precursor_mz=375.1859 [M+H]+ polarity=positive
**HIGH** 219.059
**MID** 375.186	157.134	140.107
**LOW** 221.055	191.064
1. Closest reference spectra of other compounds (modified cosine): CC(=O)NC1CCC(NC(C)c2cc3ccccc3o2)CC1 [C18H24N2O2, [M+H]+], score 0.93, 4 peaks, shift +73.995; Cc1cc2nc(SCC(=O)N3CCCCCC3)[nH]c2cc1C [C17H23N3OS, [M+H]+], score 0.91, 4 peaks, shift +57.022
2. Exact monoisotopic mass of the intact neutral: 374.1776
3. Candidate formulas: C17H33Cl2FO3 (-1.2 ppm), C19H26N4O2S (+2.6 ppm), C26H27Cl (-4.0 ppm), C17H28FN2O4P (+4.1 ppm), C19H23FN4O3 (+8.6 ppm); 77 CHNOPSFCl formulas within 10 ppm
4. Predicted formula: C19H26N4O2S
5. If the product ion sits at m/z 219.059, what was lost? C8H16N2O
6. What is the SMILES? Cc1nc(SCC(=O)NCCN2CCCCCC2=O)c(C#N)c(C)c1C
7. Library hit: 2-[(3-cyano-4,5,6-trimethylpyridin-2-yl)sulfanyl]-N-[2-(2-oxoazepan-1-yl)ethyl]acetamide
8. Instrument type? Bruker timsTOF Pro 2
9. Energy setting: 20 eV
10. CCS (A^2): 197.5
